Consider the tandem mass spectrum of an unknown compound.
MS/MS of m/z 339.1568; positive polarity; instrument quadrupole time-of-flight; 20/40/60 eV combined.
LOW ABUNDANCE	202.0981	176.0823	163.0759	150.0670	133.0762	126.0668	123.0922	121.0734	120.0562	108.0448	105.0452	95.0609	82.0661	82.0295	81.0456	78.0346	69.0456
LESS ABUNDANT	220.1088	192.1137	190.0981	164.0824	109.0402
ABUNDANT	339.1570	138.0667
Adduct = [M+H]+
Neutral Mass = 338.1491
Precursor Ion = C17H19N6O2+
Fragments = 192.1137 C10H14N3O+, 190.0981 C10H12N3O+, 176.0823 C9H10N3O+, 164.0824 C8H10N3O+, 138.0667 C6H8N3O+, 120.0562 C6H6N3+, 109.0402 C5H5N2O+
Formula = C17H18N6O2
Rdbe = 12
Groups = methoxy, aniline nitrogen, pyridine, piperidine, pyrimidine
Smiles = COc1ccnc(N2CCC(c3nc(-c4ccccn4)no3)CC2)n1
